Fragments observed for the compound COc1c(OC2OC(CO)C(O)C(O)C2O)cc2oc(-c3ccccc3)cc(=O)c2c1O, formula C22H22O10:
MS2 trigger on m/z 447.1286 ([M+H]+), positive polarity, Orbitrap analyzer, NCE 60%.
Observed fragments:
Ion at 270.0524, int. 1000 | Ion at 285.0760, int. 244
